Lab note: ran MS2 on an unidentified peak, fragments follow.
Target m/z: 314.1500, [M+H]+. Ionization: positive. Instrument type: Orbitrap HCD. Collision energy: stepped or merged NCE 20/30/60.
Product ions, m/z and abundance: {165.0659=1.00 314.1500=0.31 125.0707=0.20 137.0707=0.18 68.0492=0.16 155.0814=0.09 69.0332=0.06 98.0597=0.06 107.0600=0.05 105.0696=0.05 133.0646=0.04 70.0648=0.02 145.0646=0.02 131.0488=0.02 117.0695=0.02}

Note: [M+H]+ assumed; M = 314.1500 - 1.0073 = 313.1427 Da.
With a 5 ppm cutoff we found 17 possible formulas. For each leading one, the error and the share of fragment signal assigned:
C17H19N3O3 +0.3 ppm, 100%
C10H19N9OS -1.9 ppm, 100%
C12H20ClN7O +3.0 ppm, 95%
C14H20FN3O4 -3.4 ppm, 100%
C11H20N7O2P +3.6 ppm, 100%
Tie-break: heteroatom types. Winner C17H19N3O3 (+0.3 ppm, RDBE 10); runner-up C10H19N9OS needs more element kinds.
The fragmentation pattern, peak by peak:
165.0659 C8H9N2O2+, loss of C9H11NO
137.0707 C7H9N2O+, loss of C10H11NO2
133.0646 C9H9O+, loss of C8H11N3O2
125.0707 C6H9N2O+, loss of C11H11NO2
107.0600 C6H7N2+, loss of C11H13NO3
105.0696 C8H9+, loss of C9H11N3O3
98.0597 C5H8NO+, loss of C12H12N2O2
69.0332 C4H5O+, loss of C13H15N3O2
68.0492 C4H6N+, loss of C13H14N2O3
Record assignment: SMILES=Cc1ncn(CC(=O)NCC2COc3ccccc32)c(=O)c1C; formula=C17H19N3O3
No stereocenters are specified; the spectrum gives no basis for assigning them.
